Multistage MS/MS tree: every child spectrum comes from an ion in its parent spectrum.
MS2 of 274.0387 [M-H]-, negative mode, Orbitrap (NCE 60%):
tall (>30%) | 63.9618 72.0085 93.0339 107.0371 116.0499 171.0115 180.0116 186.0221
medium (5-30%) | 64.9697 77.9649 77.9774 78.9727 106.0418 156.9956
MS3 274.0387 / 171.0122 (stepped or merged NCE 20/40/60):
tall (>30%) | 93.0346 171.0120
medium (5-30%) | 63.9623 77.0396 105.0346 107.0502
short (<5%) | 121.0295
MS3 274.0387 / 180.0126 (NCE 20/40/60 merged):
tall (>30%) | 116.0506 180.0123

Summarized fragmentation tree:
C10H12NO6S-, minus C3H5NO3 gives C7H7O3S-
C10H12NO6S-, minus C2H6O4 gives C8H6NO2S-
Formula: C10H13NO6S
Smiles: COc1ccccc1S(=O)(=O)NC(CO)C(=O)O
Name: (2R)-3-hydroxy-2-(2-methoxybenzenesulfonamido)propanoic acid
